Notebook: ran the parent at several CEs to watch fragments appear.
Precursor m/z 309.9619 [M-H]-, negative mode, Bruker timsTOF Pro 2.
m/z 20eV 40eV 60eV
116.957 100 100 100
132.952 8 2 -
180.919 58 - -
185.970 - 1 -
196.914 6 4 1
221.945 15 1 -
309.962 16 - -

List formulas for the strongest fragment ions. 221.945 C6H5ClNO2S2-, 180.919 C4H2ClO2S2-, 116.957 C4H2ClS-
Q: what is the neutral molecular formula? C9H10ClNO5S2
Molecular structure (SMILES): O=C(O)C1COCCN1S(=O)(=O)c1sccc1Cl
